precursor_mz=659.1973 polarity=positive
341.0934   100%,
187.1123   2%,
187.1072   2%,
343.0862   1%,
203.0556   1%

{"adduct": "[2M+Na]+", "formula": "C16H18N2O3S", "smiles": "Cc1cnc(C(C)(C)NC(=O)c2ccc3c(c2)OCCO3)s1", "name": "N-[2-(5-methyl-1,3-thiazol-2-yl)propan-2-yl]-2,3-dihydro-1,4-benzodioxine-6-carboxamide", "instrument": "Bruker timsTOF Pro 2", "collision_energy": "40 eV", "ccs": "257.1"}
